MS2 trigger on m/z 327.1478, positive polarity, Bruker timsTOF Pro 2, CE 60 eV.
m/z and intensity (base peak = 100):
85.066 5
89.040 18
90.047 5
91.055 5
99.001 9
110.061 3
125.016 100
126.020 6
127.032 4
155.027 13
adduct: [M+H]+
formula: C16H23ClN2O3
smiles: COc1ccc(Cl)cc1CN(C)C(=O)C1(OC)CCNCC1
